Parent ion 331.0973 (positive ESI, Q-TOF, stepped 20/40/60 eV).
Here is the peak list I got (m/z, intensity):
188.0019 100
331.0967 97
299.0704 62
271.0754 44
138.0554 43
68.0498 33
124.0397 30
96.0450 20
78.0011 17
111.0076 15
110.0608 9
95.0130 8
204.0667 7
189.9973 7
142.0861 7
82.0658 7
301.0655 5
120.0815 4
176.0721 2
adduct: [M+H]+
neutral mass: 330.0886
fragments: 299.0704 C12H15N2O5S+, 271.0754 C11H15N2O4S+, 188.0019 C6H6NO4S+, 138.0554 C7H8NO2+, 68.0498 C4H6N+
neutral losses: CH4O (methanol) to 299.0704
formula: C13H18N2O6S
smiles: c1(S(=O)(=O)NC)ccc(C(=O)N2CC(C)C(C(=O)OC)C2)o1
